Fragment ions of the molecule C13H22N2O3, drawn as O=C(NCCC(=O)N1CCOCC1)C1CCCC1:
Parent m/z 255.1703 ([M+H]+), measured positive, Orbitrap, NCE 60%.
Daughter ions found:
142.086 136 C7H12NO2+
114.091 32 C6H12NO+
114.055 71 C5H8NO2+
98.096 47 C6H12N+
97.064 75 C6H9O+
88.075 148 C4H10NO+
70.028 49 C3H4NO+
69.070 999 C5H9+
55.018 32 C3H3O+
